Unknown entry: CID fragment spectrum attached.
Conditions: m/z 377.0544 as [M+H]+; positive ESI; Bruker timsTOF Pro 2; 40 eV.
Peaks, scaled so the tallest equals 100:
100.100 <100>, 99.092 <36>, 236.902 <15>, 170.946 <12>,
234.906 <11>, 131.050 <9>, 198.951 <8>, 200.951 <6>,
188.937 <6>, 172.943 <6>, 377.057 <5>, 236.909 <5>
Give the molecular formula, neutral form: C14H21BrN2O3S
Notes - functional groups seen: tertiary amine, sulfonamide, benzene ring, piperazine, aryl bromide
Propose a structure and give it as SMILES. CCCOc1cc(S(=O)(=O)N2CCN(C)CC2)ccc1Br
Compound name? 1-(4-bromo-3-propoxybenzenesulfonyl)-4-methylpiperazine
